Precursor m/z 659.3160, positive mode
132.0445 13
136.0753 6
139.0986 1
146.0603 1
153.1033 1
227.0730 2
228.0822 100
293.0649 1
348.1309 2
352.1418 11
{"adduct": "[2M+H]+", "neutral_mass": "329.1540", "formula": "C18H20FN3O2", "groups": "amide; urea; benzene ring; aryl fluoride", "name": "3-fluoro-N-[3-({[(propan-2-yl)carbamoyl]amino}methyl)phenyl]benzamide", "smiles": "c1cc(CNC(=O)NC(C)C)cc(NC(=O)c2cccc(F)c2)c1", "instrument": "Bruker timsTOF Pro 2", "collision_energy": "60 eV", "ccs": "252.2"}
